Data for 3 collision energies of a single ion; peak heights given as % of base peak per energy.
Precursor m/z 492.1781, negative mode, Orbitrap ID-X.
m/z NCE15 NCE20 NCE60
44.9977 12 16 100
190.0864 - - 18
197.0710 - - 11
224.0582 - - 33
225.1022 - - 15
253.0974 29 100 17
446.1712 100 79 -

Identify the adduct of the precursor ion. [M+HCOO]-. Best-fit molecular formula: C25H25N3O5. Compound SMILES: COc1ccc(CNC(=O)Nc2ccc3c(c2)C(=O)N(CC)c2ccccc2O3)cc1OC.
